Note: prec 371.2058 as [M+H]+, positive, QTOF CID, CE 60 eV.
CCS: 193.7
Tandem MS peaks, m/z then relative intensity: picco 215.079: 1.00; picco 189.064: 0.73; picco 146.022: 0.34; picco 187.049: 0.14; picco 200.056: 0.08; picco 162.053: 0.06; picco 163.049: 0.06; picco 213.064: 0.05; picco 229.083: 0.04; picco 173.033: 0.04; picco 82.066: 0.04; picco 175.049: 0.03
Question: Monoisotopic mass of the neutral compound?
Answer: 370.1980
Question: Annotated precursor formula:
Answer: C18H26F3N4O+
Question: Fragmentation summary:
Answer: 215.079 C10H10F3N2+, 189.064 C8H8F3N2+, 146.022 C6H3F3N+
Question: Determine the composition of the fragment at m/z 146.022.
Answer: C6H3F3N+
Question: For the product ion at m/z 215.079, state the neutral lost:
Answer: C8H16N2O
Question: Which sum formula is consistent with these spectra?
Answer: C18H25F3N4O
Question: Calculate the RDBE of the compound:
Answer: 7
Question: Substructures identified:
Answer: amide; tertiary amine; aniline nitrogen; pyridine; piperazine; trifluoromethyl
Question: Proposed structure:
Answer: O=C(CN1CCN(c2cc(C(F)(F)F)ccn2)CC1)N1CCCCCC1
